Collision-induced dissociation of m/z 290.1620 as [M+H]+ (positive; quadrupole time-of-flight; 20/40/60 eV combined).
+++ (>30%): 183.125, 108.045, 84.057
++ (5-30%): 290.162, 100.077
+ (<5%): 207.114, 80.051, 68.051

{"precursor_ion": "C14H20N5O2+", "formula": "C14H19N5O2", "rdbe": "8", "smiles": "COC1CC(c2nncn2C)N(C(=O)c2cc[nH]c2C)C1"}
